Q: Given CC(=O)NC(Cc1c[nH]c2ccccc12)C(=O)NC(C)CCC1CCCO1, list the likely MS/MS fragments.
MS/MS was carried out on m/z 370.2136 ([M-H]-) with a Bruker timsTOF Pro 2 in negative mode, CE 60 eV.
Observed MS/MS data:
Abundant (>30%): [99.0565,169.1349]
Less abundant (5-30%): [73.0411,97.0411,142.0663,181.1344,199.1446]
Low abundance (<5%): [83.0266]
CCS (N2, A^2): 191.0
